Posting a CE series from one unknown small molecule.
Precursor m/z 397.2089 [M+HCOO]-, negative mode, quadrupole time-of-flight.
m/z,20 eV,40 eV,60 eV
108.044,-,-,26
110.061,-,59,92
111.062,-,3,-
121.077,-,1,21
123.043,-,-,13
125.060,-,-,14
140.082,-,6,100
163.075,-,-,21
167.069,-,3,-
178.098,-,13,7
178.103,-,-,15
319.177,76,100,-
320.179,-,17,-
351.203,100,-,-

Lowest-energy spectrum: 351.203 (C17H27N4O4-) on top. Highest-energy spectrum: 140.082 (C6H10N3O-) on top.
Fragment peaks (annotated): 351.203 C17H27N4O4-; 319.177 C16H23N4O3-; 178.098 C9H12N3O-; 163.075 C10H11O2-; 140.082 C6H10N3O-; 125.060 C7H9O2-; 123.043 C7H7O2-; 110.061 C6H8NO-
What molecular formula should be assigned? C17H28N4O4
Connectivity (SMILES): COC1(CC(=O)NCC2CC(c3nn(C)c(=O)n3C)CC2O)CCC1
